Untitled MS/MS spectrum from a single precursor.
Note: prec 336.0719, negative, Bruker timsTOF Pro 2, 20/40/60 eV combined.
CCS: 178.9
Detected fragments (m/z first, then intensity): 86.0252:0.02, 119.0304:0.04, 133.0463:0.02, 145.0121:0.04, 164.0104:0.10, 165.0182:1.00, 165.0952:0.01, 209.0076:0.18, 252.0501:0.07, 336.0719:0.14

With [M-H]- as the ion type, we get M = 336.0719 + 1.0073 = 337.0792.
Of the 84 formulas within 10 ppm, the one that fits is C16H16FNO4S (+2.3 ppm, RDBE 9).
Assign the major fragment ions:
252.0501 C12H11FNO2S-, loss of C4H4O2
165.0182 C9H6FS-, loss of C7H9NO4
164.0104 C9H5FS-, loss of C7H10NO4
145.0121 C9H5S-, loss of C7H10FNO4
Here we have 2-[4-(5-fluoro-3-methyl-1-benzothiophene-2-carbonyl)morpholin-2-yl]acetic acid, C16H16FNO4S, whose SMILES is Cc1c(C(=O)N2CCOC(CC(=O)O)C2)sc2ccc(F)cc12.
